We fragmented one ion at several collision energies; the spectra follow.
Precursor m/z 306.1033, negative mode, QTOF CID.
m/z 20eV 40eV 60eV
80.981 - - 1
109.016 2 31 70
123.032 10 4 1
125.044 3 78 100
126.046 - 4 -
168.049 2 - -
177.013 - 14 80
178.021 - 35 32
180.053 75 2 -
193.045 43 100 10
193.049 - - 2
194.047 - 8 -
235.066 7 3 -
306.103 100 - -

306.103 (C13H16N5O2S-) is most intense at low collision energy but is overtaken by 125.044 (C7H9S-) at high collision energy.
ADDUCT: [M-H]-
FRAGMENTS: 180.053 C6H6N5O2-; 125.044 C7H9S-; 123.032 C4H3N4O-; 109.016 C3HN4O-
FORMULA: C13H17N5O2S
SMILES: CNC(=O)Cn1cnc(NC(=O)c2ccc(C(C)C)s2)n1
